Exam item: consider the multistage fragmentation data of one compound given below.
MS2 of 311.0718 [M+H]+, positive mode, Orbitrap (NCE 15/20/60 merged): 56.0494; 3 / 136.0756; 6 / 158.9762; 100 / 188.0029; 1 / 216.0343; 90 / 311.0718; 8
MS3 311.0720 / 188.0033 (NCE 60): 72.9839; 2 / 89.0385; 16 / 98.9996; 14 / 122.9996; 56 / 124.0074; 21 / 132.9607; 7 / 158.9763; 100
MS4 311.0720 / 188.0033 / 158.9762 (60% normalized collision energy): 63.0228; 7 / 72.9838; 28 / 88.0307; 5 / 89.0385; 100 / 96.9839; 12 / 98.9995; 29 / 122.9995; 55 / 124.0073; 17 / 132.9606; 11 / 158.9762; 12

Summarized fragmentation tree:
C15H17Cl2N2O+, minus C7H9NO gives C8H8Cl2N+, minus CH3N gives C7H5Cl2+
1. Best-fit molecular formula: C15H16Cl2N2O
2. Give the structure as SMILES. Clc1cccc(CNCCCOc2ccccn2)c1Cl
